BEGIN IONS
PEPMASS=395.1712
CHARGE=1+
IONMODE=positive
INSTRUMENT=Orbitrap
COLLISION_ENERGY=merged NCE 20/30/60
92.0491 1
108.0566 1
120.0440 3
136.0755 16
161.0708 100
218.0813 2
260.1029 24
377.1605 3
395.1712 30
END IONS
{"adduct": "[M+H]+", "formula": "C21H22N4O4", "neutral_losses": "H2O (water) to 377.1605", "smiles": "COc1cccc(N2CC(C(=O)NCc3cc(-c4ccco4)n(C)n3)CC2=O)c1"}
